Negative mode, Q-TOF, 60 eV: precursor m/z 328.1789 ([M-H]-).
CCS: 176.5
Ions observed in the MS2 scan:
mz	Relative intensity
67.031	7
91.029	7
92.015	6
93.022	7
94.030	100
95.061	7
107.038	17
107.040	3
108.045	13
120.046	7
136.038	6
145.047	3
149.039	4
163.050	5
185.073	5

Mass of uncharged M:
329.1852
Precursor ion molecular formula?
C17H22N5O2-
Which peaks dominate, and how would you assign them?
185.073 C11H9N2O-; 120.046 C7H6NO-; 108.045 C6H6NO-; 95.061 C5H7N2-; 94.030 C5H4NO-; 92.015 C5H2NO-; 91.029 C5H3N2-; 67.031 C3H3N2-
Annotation, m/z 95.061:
C5H7N2-
The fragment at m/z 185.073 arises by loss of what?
C6H13N3O
Elemental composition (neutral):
C17H23N5O2
Total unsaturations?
9
Which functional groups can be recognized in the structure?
amide; phenol; tertiary amine; pyridine; imidazole
Deduced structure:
c1(C(=O)N2CCCN(Cc3nccn3CC)CC2)cccnc1O
